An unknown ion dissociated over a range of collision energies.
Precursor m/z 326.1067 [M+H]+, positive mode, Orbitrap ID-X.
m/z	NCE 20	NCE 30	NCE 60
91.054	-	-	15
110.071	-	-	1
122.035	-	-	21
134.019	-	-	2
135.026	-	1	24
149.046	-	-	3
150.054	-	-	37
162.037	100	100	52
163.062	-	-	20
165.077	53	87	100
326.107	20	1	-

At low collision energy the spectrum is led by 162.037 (C9H8NS+); at high energy, 165.077 (C7H9N4O+) takes over.
Fragments	165.077 C7H9N4O+; 163.062 C7H7N4O+; 162.037 C9H8NS+; 150.054 C6H6N4O+; 122.035 C5H4N3O+
Formula	C16H15N5OS
Smiles	CN(C)c1ncc(NC(=O)c2nc(-c3ccccc3)cs2)cn1
